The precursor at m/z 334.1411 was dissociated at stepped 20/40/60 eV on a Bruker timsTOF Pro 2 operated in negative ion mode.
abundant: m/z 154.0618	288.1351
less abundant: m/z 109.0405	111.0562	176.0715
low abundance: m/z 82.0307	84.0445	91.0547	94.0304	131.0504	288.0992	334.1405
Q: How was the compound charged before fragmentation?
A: [M+HCOO]-
Q: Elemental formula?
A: C15H19N3O3
Q: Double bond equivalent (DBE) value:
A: 8
Q: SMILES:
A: Cc1ocnc1CNC(=O)NC(CO)Cc1ccccc1
Q: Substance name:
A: 1-[(2S)-1-hydroxy-3-phenylpropan-2-yl]-3-[(5-methyl-1,3-oxazol-4-yl)methyl]urea
